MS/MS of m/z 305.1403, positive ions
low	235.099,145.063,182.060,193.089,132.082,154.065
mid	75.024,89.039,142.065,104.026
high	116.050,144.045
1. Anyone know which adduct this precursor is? [M+H]+
2. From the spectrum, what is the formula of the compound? C18H16N4O
3. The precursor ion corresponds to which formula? C18H17N4O+
4. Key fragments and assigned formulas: 235.099 C14H11N4+, 193.089 C14H11N+, 145.063 C10H9O+, 144.045 C9H6NO+, 142.065 C10H8N+, 116.050 C8H6N+, 89.039 C7H5+, 75.024 C6H3+
5. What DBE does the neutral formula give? 13
6. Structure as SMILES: c1c(C(=O)N2CCc3c(C)cccc32)cccc1-n1ccnn1
7. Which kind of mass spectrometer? Bruker timsTOF Pro 2
8. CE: 40 eV
9. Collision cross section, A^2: 175.6
